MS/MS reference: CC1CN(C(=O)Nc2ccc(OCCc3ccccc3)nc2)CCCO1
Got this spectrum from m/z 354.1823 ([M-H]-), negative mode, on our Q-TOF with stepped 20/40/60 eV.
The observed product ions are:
(84.081 34.8) (114.093 5.1) (133.040 4.7) (135.020 24.7) (175.086 4.3) (249.111 5.1) (250.121 11.1) (354.182 100.0)
CCS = 222.1
